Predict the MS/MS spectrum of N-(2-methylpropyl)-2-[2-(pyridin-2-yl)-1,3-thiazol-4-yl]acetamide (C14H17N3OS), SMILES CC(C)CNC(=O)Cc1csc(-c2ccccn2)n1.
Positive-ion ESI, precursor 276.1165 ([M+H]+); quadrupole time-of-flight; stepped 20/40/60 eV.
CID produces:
175.033 100 C9H7N2S+, 276.117 98 C14H18N3OS+, 202.044 62 C10H8N3S+, 203.030 43 C10H7N2OS+, 105.045 18, 70.996 6, 258.106 3 C14H16N3S+, 131.061 2, 78.035 2 C5H4N+
Ion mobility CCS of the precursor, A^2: 165.8
